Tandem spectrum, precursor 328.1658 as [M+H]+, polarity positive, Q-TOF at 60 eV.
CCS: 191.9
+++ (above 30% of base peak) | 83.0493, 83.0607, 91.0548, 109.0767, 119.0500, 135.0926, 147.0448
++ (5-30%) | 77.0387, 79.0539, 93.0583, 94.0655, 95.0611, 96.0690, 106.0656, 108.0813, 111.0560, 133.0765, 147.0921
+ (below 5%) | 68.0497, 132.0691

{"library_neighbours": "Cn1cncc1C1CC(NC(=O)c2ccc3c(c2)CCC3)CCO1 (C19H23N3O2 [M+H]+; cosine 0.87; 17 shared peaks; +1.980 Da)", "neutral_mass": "327.1583", "candidate_formulas": "C9H23FN7O3P (+0.4 ppm), C18H21N3O3 (+0.7 ppm), C13H24F3N3OS (-2.1 ppm), C14H25F3NO2P (+3.1 ppm), C18H24ClF2N (+6.1 ppm); 37 CHNOPSFCl formulas within 10 ppm", "formula": "C18H21N3O3", "precursor_ion": "C18H22N3O3+", "smiles": "Cn1cncc1C1CC(NC(=O)c2ccc3c(c2)COC3)CCO1", "name": "N-[2-(1-methyl-1H-imidazol-5-yl)oxan-4-yl]-1,3-dihydro-2-benzofuran-5-carboxamide"}
